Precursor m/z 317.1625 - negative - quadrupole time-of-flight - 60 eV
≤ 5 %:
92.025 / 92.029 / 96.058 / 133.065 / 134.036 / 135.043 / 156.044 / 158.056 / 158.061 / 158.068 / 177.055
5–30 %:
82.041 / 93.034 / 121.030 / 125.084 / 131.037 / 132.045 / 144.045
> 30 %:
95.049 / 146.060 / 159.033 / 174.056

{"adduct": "[M-H]-", "neutral_mass": "318.1692", "formula": "C16H22N4O3", "fragments": "121.030 C7H5O2-, 95.049 C6H7O-, 93.034 C6H5O-", "groups": "amide, methoxy, benzene ring", "smiles": "COc1ccc(OC)c(CCC(=O)N(C)Cc2nc(C)n[nH]2)c1"}
